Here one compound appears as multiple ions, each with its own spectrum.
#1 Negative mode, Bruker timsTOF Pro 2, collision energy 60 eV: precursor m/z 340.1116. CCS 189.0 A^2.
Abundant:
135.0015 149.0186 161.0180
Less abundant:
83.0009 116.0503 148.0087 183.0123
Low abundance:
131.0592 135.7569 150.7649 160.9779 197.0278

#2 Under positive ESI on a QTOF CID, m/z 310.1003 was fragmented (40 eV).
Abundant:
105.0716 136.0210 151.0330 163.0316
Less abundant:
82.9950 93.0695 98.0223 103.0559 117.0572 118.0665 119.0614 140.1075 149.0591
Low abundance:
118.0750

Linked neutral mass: 341.1189 from 340.1116 as [M-H]-, 341.1192 from 310.1003 as [M+H-CH3OH]+
Formula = C18H19N3O2S
Fragments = from the [M+H-CH3OH]+ precursor, 163.0316 C8H7N2S+, 151.0330 C7H7N2S+, 118.0665 C8H8N+, 117.0572 C8H7N+, 93.0695 C7H9+
Smiles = c1cc(-c2ccsc2)nn1CC(=O)NCc1ccccc1COC
